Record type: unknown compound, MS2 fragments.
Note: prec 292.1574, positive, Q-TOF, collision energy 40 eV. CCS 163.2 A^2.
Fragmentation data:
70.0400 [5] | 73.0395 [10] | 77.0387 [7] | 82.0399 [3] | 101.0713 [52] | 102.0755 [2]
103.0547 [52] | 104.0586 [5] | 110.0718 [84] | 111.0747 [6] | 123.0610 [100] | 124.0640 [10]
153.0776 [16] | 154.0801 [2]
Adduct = [M+H]+
Formula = C14H18FN5O
Smiles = CC(NC(=O)NCCCn1cncn1)c1ccccc1F
